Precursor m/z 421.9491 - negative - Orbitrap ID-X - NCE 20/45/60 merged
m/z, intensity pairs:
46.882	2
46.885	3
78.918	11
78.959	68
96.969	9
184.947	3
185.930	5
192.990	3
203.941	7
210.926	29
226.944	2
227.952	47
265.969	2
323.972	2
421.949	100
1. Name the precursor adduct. [M-H]-
2. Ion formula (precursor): C10H10BrN5O7P-
3. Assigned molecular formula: C10H11BrN5O7P
4. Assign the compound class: Purine nucleotides / Cyclic purine nucleotides
5. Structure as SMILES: C12COP(=O)(O)OC1C(O)C(n1c(Br)nc3c(=O)nc(N)[nH]c31)O2
